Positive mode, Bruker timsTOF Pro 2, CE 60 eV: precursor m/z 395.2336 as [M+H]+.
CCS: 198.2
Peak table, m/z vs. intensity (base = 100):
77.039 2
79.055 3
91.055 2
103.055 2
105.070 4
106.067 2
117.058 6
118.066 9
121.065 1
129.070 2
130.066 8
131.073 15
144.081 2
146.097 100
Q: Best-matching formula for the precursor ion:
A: C24H31N2O3+
Q: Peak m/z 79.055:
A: C6H7+
Q: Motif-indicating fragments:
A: 77.039 = phenyl
Q: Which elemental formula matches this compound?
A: C24H30N2O3
Q: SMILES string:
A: COc1ccc(C2(CNC(=O)C(C)N3CCc4ccccc43)CCOCC2)cc1
